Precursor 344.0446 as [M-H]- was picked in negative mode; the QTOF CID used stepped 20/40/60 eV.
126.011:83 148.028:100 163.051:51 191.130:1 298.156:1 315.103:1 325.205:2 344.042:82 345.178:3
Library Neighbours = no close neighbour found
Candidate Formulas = C16H12ClN3O4 (+0.7 ppm), C11H12FN5O5S (-7.1 ppm), C7H15ClF3N3O7 (-9.2 ppm); 106 CHNOPSFCl formulas within 10 ppm
Formula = C16H12ClN3O4
Rdbe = 12
Smiles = Cn1c(=O)oc2cc(NC(=O)C(=O)Nc3cccc(Cl)c3)ccc21
